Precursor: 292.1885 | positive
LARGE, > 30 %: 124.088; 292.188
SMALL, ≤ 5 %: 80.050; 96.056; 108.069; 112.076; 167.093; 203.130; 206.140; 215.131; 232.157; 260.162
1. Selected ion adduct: [M+H]+
2. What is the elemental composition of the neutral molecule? C13H21N7O
3. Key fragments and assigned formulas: 167.093 C7H11N4O+; 124.088 C6H10N3+; 112.076 C6H10NO+; 108.069 C6H8N2+
4. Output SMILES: CCn1nc(C)c(CN2CC(OC)C(c3c[nH]nn3)C2)n1
5. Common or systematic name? 2-ethyl-4-{[(3S,4S)-3-methoxy-4-(1H-1,2,3-triazol-4-yl)pyrrolidin-1-yl]methyl}-5-methyl-2H-1,2,3-triazole
6. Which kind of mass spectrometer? Bruker timsTOF Pro 2
7. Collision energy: 20 eV
8. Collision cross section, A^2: 170.1
